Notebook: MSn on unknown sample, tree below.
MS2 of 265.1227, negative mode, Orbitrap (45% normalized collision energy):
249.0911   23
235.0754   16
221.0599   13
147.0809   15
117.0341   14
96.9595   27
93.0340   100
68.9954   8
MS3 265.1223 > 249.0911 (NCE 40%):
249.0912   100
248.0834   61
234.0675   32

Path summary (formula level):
C18H17O2- -(CH4)-> C17H13O2-
Anyone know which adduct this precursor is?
[M-H]-
Molecular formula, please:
C18H18O2
Based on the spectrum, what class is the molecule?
Phenylpropanoids and polyketides > Stilbenes
What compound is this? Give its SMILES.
CC=C(C(=CC)c1ccc(O)cc1)c1ccc(O)cc1
Compound:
dienestrol
